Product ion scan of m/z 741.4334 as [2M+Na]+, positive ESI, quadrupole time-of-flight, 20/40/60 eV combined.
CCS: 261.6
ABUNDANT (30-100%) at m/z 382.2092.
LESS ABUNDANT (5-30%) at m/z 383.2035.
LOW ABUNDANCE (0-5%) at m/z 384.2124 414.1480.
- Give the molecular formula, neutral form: C20H29N3O3
